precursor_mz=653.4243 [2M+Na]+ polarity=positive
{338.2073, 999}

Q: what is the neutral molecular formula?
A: C16H25N7
Q: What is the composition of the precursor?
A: C32H50N14Na+
Q: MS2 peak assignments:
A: 338.2073 C16H25N7Na+
Q: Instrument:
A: Bruker timsTOF Pro 2
Q: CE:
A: 40 eV
Q: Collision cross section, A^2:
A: 237.8
